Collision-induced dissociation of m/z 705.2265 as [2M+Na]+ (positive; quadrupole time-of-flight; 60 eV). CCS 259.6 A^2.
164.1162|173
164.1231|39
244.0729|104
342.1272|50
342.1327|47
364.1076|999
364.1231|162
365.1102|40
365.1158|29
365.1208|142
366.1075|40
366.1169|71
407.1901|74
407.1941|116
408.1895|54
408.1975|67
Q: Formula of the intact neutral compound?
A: C18H19N3O2S
Q: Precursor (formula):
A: C36H38N6NaO4S2+
Q: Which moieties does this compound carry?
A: amide, thioether, benzene ring, pyridine
Q: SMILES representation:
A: Cc1cccc(NC(=O)C2CSCN2C(=O)c2ccncc2)c1C
Q: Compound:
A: N-(2,3-dimethylphenyl)-3-(pyridine-4-carbonyl)-1,3-thiazolidine-4-carboxamide
